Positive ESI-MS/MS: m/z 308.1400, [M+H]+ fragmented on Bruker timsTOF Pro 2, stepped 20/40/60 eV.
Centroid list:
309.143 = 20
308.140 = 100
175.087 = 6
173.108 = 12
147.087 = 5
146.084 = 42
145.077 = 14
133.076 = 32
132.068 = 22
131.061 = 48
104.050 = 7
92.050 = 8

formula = C18H17N3O2
smiles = Cc1nc2ccccc2n1CC(O)COc1ccc(C#N)cc1
